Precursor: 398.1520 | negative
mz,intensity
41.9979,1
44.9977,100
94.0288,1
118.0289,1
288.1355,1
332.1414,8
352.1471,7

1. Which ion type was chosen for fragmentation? [M+HCOO]-
2. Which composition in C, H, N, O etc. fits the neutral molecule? C17H21F2N3O3
3. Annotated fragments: 352.1471 C17H20F2N3O3-, 332.1414 C17H19FN3O3-
4. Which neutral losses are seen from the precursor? CH2O2 (formic acid from the adduct) to 352.1471
5. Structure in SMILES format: c1(C(=O)N2CCCC(C(=O)NC3CC3)C2)cccc(OCC(F)F)n1
6. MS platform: Orbitrap ID-X
7. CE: stepped or merged NCE 15/20/60
